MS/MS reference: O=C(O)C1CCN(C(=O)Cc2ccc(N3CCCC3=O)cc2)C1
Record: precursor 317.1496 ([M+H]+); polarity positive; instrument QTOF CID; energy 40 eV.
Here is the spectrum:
MODERATE, 5-30% | 98.061 [C5H8NO+]	106.066 [C7H8N+]	116.072 [C5H10NO2+]	131.086 [C10H11+]	202.087 [C12H12NO2+]
MAJOR, >30% | 174.092 [C11H12NO+]
